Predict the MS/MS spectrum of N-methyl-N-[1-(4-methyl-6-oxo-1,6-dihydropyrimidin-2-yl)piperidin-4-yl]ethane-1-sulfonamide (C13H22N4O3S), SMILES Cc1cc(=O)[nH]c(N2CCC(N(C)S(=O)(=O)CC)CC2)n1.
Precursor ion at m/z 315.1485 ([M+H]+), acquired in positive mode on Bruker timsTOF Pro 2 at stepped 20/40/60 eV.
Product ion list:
+ (<5%): [96.0451; 150.0668; 163.0750; 176.0824; 190.0983]
++ (5-30%): [84.0452; 84.0815; 109.0403; 164.0824]
+++ (>30%): [138.0668; 192.1139; 315.1495]
CCS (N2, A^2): 166.8
